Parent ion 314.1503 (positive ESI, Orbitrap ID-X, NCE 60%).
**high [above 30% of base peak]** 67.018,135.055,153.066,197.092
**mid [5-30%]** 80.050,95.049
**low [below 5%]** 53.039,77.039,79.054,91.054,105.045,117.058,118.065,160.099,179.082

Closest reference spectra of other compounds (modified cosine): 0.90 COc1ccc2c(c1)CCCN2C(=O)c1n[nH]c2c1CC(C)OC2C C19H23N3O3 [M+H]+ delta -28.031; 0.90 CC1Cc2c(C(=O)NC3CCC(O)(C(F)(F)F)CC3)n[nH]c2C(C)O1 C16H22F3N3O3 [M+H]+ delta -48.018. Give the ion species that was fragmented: [M+H]+. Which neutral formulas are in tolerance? C8H21FN7O3P (+0.9 ppm), C17H19N3O3 (+1.2 ppm), C9H23N5O5S (+3.3 ppm); 17 CHNOPSFCl formulas within 5 ppm. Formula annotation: C17H19N3O3. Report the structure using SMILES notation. CC1Cc2c(C(=O)N3Cc4ccccc4CO3)n[nH]c2C(C)O1.
